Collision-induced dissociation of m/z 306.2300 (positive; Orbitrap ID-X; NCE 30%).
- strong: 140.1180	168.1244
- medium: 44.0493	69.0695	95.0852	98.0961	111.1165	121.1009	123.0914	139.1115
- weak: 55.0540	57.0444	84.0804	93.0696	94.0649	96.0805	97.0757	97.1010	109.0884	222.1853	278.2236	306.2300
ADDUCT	[M+H]+
CANDIDATE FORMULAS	C14H32N3O2P (-1.6 ppm), C15H32ClN3O (-2.2 ppm), C16H27N5O (+3.8 ppm); 4 CHNOPSFCl formulas within 5 ppm
FORMULA	C16H27N5O
FRAGMENTS	168.1244 C7H14N5+, 111.1165 C8H15+, 98.0961 C6H12N+, 95.0852 C7H11+, 69.0695 C5H9+
DIAGNOSTIC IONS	84.0804 = tetrahydropyridinium (piperidine type)
SMILES	CC1CCCCC1CC(=O)N1CCCC(Cc2nn[nH]n2)C1
